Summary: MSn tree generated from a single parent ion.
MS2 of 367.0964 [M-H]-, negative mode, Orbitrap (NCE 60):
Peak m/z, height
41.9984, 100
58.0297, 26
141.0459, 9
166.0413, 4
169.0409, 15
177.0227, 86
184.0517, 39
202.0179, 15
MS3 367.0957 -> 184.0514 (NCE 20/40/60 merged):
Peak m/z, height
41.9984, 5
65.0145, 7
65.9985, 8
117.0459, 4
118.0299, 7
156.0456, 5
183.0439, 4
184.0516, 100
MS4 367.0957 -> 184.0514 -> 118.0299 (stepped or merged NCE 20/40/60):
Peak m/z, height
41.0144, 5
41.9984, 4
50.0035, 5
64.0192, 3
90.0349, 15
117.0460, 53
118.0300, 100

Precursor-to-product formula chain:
C19H16ClN4O2- -(C9H10ClNO)-> C10H6N3O-
Anyone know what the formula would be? C19H17ClN4O2. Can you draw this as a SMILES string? NC(=O)CC(NC(=O)c1cn[nH]c1-c1ccccc1Cl)c1ccccc1.
